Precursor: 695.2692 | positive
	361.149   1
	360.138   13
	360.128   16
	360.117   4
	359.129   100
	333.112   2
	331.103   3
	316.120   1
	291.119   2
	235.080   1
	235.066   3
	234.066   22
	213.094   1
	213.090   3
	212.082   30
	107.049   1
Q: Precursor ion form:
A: [2M+Na]+
Q: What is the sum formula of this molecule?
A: C16H18F2N4O2
Q: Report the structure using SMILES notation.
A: O=C(NCCCc1nc(=O)[nH][nH]1)C1(c2ccc(F)cc2F)CCC1
Q: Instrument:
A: Bruker timsTOF Pro 2
Q: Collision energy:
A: 60 eV
Q: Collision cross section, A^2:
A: 245.2
